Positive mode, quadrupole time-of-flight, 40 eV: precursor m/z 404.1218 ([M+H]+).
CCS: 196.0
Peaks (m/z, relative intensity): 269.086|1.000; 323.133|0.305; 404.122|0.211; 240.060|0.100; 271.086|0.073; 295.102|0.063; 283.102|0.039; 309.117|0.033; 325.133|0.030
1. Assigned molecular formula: C18H21N5O2S2
2. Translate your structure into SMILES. c1(-c2cccnc2)nc(N2CCC(S(N)(=O)=O)CC2)c2c(C)c(C)sc2n1
3. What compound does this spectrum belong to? 1-[5,6-dimethyl-2-(pyridin-3-yl)thieno[2,3-d]pyrimidin-4-yl]piperidine-4-sulfonamide
